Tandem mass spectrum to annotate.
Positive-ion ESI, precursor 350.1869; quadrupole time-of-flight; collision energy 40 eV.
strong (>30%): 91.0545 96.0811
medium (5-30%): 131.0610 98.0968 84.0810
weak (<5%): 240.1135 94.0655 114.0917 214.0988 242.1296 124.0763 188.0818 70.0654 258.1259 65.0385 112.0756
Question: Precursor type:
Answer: [M+H]+
Question: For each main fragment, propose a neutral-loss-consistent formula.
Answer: 131.0610 C8H7N2+; 96.0811 C6H10N+; 91.0545 C7H7+
Question: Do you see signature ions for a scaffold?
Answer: 91.0545 = benzyl/tropylium; 84.0810 = tetrahydropyridinium (piperidine type)
Question: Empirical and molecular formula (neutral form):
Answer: C21H23N3O2
Question: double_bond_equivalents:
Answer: 12
Question: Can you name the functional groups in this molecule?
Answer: amide; tertiary amine; nitrile; benzene ring; piperidine
Question: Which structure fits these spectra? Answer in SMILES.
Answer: N#Cc1ccccc1NC(=O)CN1CCC(OCc2ccccc2)CC1
